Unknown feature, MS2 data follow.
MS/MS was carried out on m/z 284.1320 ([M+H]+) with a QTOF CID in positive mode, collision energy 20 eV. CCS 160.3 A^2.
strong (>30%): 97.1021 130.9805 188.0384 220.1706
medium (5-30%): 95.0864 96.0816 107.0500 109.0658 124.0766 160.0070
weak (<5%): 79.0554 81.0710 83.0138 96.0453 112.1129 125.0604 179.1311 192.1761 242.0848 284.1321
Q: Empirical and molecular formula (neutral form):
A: C14H21NO3S
Q: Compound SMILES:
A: C=CCN(CC1CCCCC1)S(=O)(=O)c1ccco1
